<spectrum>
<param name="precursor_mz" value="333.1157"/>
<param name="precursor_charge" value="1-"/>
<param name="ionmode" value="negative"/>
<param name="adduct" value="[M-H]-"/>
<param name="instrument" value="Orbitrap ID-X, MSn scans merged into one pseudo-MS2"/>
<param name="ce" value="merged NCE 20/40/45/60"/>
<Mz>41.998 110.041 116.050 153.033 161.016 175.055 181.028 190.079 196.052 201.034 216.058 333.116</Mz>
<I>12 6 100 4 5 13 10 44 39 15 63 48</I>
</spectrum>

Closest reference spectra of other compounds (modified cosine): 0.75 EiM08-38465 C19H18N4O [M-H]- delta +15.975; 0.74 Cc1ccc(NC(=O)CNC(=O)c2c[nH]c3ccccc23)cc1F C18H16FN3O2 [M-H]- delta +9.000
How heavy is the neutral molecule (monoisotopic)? 334.1230
Candidate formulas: C19H15FN4O (0.0 ppm), C15H20F2O6 (+0.5 ppm), C9H24FN4O4PS (-3.0 ppm), C22H14N4 (+3.4 ppm); 36 CHNOPSFCl formulas within 5 ppm
Molecular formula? C19H15FN4O
Top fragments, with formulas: 216.058 C11H7FN3O-; 190.079 C10H9FN3-; 116.050 C8H6N-
What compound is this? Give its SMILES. c1cnc(C)n1-c1ccc(NC(=O)c2cccc(C#N)c2C)cc1F
